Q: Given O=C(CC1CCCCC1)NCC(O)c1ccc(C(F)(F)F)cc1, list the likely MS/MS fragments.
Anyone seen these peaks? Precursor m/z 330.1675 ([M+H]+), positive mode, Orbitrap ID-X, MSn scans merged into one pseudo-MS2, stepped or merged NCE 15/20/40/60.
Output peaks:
330.1671 Th, 0.11 "C17H23F3NO2+"
312.1571 Th, 1.00 "C17H21F3NO+"
188.0681 Th, 0.76 "C9H9F3N+"
168.0619 Th, 0.11 "C9H8F2N+"
151.0353 Th, 0.09 "C9H5F2+"
148.0555 Th, 0.11
141.0509 Th, 0.09 "C8H7F2+"
125.0960 Th, 0.29 "C8H13O+"
119.0728 Th, 0.08 "C8H9N+"
118.0650 Th, 0.09 "C8H8N+"
97.1011 Th, 0.33 "C7H13+"
55.0542 Th, 0.83 "C4H7+"
